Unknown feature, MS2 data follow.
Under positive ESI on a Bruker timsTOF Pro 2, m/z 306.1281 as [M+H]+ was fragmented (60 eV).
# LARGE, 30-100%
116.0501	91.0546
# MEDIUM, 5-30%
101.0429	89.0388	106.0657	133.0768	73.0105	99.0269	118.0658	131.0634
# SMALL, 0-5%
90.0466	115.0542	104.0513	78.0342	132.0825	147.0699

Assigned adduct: [M+H]+. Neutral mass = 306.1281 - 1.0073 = 305.1208 Da.
42 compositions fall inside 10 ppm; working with C15H19N3O2S (+3.4 ppm; RDBE 8).
Going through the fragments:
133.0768 C8H9N2+, loss of C7H11NO2S
104.0513 C4H10NS+, loss of C11H10N2O2
101.0429 C5H9S+, loss of C10H11N3O2
99.0269 C5H7S+, loss of C10H13N3O2
91.0546 C7H7+, loss of C8H13N3O2S
90.0466 C7H6+, loss of C8H14N3O2S
89.0388 C7H5+, loss of C8H15N3O2S
73.0105 C3H5S+, loss of C12H15N3O2
Everything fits CCC(SC(C)c1nc(-c2ccccc2C)no1)C(N)=O, a C15H19N3O2S molecule.
